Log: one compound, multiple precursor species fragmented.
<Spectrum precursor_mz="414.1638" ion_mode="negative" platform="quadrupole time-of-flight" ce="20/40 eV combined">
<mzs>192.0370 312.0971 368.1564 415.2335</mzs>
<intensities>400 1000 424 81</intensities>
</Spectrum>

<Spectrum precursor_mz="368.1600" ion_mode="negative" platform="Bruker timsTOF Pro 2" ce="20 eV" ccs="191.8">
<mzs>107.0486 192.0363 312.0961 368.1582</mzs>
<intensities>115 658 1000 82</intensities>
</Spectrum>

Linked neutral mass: 369.1656 from 414.1638 as [M+HCOO]-; 369.1673 from 368.1600 as [M-H]-
1. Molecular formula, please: C18H22F3N3O2
2. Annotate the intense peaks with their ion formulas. from the [M-H]- precursor, 312.0961 C14H13F3N3O2-, 107.0486 C7H7O-
3. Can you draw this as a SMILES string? Cc1ccc(CNC(=O)c2cnn(CC(F)(F)F)c2)c(OC(C)(C)C)c1
4. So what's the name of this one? N-{[2-(tert-butoxy)-4-methylphenyl]methyl}-1-(2,2,2-trifluoroethyl)-1H-pyrazole-4-carboxamide
